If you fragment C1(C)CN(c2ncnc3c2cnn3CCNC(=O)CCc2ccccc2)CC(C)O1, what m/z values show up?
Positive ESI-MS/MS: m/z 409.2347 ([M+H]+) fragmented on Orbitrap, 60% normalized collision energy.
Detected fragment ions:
strong (>30%): 176.093 234.135
medium (5-30%): 260.150 105.070 176.107 91.054 216.124 132.080
